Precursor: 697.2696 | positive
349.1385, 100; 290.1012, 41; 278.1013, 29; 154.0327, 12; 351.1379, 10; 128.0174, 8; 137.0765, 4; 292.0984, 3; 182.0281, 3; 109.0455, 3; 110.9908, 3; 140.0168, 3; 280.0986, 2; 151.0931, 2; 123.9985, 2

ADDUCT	[2M+H]+
FORMULA	C18H21FN2O2S
SMILES	CC(=O)NCc1ccc(C(=O)NCC(C)(C)c2ccc(F)cc2)s1
NAME	5-(acetamidomethyl)-N-[2-(4-fluorophenyl)-2-methylpropyl]thiophene-2-carboxamide
INSTRUMENT	Bruker timsTOF Pro 2
COLLISION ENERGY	stepped 20/40/60 eV
CCS	255.1
